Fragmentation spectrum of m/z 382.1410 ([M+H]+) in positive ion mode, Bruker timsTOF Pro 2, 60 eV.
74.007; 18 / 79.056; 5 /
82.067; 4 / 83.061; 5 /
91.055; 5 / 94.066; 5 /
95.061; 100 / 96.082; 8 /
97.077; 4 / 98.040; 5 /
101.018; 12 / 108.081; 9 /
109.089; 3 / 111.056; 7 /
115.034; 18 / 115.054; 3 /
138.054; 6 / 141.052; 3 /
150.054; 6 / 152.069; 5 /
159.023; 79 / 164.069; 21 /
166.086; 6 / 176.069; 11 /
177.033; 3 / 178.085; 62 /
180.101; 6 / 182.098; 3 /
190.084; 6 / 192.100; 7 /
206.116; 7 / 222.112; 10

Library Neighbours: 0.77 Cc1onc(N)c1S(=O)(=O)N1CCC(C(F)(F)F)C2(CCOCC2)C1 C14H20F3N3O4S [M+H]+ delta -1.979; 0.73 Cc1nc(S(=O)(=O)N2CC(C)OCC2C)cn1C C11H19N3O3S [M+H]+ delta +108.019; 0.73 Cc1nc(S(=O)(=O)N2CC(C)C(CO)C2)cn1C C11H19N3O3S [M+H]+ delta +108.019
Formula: C15H22F3N3O3S
Groups: sulfonamide, piperidine, imidazole, trifluoromethyl
Smiles: Cc1nc(S(=O)(=O)N2CCC(C(F)(F)F)C3(CCOCC3)C2)cn1C
